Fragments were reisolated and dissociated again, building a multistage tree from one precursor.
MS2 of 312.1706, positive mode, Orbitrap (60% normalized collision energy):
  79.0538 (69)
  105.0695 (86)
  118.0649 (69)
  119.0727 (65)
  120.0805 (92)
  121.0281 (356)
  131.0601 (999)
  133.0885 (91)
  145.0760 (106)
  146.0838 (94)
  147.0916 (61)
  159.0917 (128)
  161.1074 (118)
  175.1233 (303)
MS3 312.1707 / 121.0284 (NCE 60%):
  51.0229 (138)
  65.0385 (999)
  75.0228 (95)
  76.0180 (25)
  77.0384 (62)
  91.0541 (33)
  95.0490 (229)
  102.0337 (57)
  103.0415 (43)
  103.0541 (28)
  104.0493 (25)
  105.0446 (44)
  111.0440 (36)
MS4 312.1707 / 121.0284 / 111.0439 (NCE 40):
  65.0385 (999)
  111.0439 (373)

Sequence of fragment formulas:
C18H22N3O2+, minus C11H17N3 gives C7H5O2+
{"adduct": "[M+H]+", "formula": "C18H21N3O2", "smiles": "CCN(CC)c1ccc(C=NNC(=O)c2ccc(O)cc2)cc1"}
